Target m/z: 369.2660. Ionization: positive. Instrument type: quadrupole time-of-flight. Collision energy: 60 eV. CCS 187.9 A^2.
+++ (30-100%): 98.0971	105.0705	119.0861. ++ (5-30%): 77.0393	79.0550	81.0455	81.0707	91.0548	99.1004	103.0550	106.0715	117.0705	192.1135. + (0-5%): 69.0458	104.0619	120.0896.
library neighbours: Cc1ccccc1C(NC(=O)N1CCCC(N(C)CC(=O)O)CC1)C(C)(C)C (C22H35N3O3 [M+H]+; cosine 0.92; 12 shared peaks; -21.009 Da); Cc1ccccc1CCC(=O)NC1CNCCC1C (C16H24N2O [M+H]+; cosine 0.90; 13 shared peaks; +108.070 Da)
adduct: [M+H]+
candidate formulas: C20H37N2O2P (-1.5 ppm), C22H32N4O (+3.0 ppm), C19H36N4OS (-6.1 ppm), C15H29FN10 (+7.2 ppm), C15H37N4O4P (+9.5 ppm); 23 CHNOPSFCl formulas within 10 ppm
formula: C22H32N4O
fragments: 192.1135 C10H14N3O+; 105.0705 C8H9+; 98.0971 C6H12N+; 81.0707 C6H9+; 79.0550 C6H7+
smiles: Cc1cccc(C(NC(=O)N2CCC(Cn3cccn3)CC2)C(C)(C)C)c1
